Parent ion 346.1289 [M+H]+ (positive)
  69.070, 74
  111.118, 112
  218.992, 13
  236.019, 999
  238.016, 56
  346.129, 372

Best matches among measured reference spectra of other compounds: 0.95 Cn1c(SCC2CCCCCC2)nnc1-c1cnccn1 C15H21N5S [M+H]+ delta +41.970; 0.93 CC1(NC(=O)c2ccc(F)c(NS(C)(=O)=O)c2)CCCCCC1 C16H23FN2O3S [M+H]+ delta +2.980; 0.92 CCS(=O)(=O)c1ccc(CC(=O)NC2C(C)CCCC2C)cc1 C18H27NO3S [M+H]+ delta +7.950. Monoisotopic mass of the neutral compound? 345.1210. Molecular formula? C16H21F2NO3S. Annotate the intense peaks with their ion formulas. 236.019 C8H8F2NO3S+, 111.118 C8H15+, 69.070 C5H9+. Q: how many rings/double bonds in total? 6. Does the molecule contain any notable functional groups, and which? amide, sulfone, benzene ring, aryl fluoride, long alkyl chain. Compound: N-cyclooctyl-2,6-difluoro-3-methanesulfonylbenzamide. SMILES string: CS(=O)(=O)c1ccc(F)c(C(=O)NC2CCCCCCC2)c1F. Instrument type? Bruker timsTOF Pro 2. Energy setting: 20 eV. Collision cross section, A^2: 182.1.
